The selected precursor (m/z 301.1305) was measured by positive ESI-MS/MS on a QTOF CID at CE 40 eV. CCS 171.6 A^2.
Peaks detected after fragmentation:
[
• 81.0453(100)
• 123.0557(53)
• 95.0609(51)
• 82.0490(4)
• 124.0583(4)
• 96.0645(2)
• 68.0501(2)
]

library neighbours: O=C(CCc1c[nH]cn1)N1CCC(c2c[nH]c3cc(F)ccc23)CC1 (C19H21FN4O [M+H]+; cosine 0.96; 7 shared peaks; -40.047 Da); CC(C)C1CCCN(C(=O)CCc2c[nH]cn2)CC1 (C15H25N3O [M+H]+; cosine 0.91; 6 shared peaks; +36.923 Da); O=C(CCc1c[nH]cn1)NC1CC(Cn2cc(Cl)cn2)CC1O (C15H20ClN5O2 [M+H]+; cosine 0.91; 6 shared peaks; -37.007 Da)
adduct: [M+H]+
neutral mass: 300.1222
formula: C15H16N4O3
fragments: 95.0609 C5H7N2+; 81.0453 C4H5N2+
smiles: COc1ccc(-c2noc(CCc3c[nH]cn3)n2)c(OC)c1
name: 3-(2,4-dimethoxyphenyl)-5-[2-(1H-imidazol-4-yl)ethyl]-1,2,4-oxadiazole
